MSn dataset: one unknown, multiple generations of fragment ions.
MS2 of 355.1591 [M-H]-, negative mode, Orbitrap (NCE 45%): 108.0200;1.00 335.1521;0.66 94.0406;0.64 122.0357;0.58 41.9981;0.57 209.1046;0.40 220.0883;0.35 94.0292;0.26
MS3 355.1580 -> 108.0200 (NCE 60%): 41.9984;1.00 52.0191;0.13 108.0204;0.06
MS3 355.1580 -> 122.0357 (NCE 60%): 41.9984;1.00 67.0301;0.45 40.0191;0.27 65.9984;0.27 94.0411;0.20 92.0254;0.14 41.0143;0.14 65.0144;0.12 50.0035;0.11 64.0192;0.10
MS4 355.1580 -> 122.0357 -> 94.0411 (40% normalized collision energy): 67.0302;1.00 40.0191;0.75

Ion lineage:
C16H21F2N4O3- -(C12H19F2NO2)-> C4H2N3O-
C16H21F2N4O3- -(C11H17F2NO2)-> C5H4N3O- -(CO)-> C4H4N3-
- From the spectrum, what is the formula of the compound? C16H22F2N4O3
- Canonical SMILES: O=C(Nc1ccn(CC(=O)N2CCOCC2)n1)C1CCC(F)(F)CC1
